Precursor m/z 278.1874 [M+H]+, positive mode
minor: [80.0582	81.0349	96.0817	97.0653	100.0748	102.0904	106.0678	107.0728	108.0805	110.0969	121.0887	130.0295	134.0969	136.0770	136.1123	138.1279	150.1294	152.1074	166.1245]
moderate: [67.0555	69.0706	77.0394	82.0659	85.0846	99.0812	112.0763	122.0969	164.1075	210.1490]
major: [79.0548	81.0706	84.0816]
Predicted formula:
C15H23N3O2
Which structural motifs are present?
amide; pyrrolidine; pyrazole
Enter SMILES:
CC1(C(=O)N2CCCC2Cn2cccn2)CCOCC1
Instrument:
Bruker timsTOF Pro 2
CE:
60 eV
